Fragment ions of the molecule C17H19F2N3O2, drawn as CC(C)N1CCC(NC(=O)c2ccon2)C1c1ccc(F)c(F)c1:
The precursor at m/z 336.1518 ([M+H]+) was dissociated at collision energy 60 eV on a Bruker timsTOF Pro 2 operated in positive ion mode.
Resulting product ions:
intense: 96.008 [C4H2NO2+], 127.036 [C7H5F2+], 133.046, 145.045, 153.052 [C9H7F2+], 164.044, 165.051 [C10H7F2+], 182.078 [C10H10F2N+]. moderate: 115.055, 125.039, 139.036 [C8H5F2+], 140.031 [C7H4F2N+], 141.051 [C8H7F2+], 151.036 [C9H5F2+], 154.049 [C8H6F2N+], 180.063 [C10H8F2N+].
Collision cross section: 177.7
